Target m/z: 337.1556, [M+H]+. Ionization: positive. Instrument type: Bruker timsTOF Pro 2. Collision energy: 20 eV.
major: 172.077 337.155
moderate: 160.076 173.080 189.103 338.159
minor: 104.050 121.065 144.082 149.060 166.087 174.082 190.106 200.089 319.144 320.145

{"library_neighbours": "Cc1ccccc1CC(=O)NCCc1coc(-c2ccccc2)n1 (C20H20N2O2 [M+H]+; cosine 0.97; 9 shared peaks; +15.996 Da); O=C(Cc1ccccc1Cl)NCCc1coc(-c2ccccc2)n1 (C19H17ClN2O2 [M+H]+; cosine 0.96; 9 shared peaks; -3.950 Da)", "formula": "C20H20N2O3", "rdbe": "12", "groups": "amide; methoxy; benzene ring", "smiles": "COc1cccc(CC(=O)NCCc2coc(-c3ccccc3)n2)c1"}
